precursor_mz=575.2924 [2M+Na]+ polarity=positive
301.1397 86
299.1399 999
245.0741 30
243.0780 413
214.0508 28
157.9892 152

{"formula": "C12H24N2O3S", "precursor_ion": "C24H48N4NaO6S2+", "smiles": "CCN(C(=O)NCCS(=O)(=O)C(C)(C)C)C1CC1", "instrument": "Bruker timsTOF Pro 2", "collision_energy": "40 eV", "ccs": "233.8"}
